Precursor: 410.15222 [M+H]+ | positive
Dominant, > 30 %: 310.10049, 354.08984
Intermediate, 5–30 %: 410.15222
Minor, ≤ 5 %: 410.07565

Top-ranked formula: C22H23N3O3S. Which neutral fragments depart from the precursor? C4H8 (butene) to 354.08984; C5H8O2 (a Boc group, as isobutene + CO2) to 310.10049. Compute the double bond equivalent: 13. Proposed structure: CC(C)(C)OC(=O)N1CCc2cccc(C(=O)Nc3nc4ccccc4s3)c2C1. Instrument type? Orbitrap ID-X. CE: NCE 15.
